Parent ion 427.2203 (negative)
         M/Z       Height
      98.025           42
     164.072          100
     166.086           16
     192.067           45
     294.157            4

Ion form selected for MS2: [M+HCOO]-. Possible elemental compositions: C18H30N4O5 (+1.2 ppm), C15H34N4O5S (-7.6 ppm), C20H34ClF3O (-7.7 ppm), C23H30N2O3 (-9.3 ppm); 49 CHNOPSFCl formulas within 10 ppm. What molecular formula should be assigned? C18H30N4O5. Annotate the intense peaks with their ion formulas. 192.067 C10H10NO3-; 166.086 C9H12NO2-; 164.072 C9H10NO2-; 98.025 C4H4NO2-. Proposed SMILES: C1(C(=O)N2CCOCC2)CCCCN1C(=O)CCC(=O)NCCNC(C)=O. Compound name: N-(2-acetamidoethyl)-4-[2-(morpholine-4-carbonyl)piperidin-1-yl]-4-oxobutanamide. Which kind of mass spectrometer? Bruker timsTOF Pro 2. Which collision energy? 60 eV. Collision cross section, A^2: 199.0.
